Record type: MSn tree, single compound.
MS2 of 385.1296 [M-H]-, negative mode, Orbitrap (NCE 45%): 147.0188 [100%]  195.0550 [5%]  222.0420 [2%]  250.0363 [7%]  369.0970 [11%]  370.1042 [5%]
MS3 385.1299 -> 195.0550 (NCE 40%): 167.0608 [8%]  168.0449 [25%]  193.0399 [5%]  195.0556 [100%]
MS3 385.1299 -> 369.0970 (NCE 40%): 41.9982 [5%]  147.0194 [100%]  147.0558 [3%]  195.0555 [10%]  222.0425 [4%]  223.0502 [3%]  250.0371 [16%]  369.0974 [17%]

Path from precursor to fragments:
C22H17N4O3- -(C10H10N2O2)-> C12H7N2O-
C22H17N4O3- -(CH4)-> C21H13N4O3-
{"formula": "C22H18N4O3", "smiles": "CN(C)c1ccc(NC(=O)c2cccc(N3C(=O)c4cccnc4C3=O)c2)cc1"}
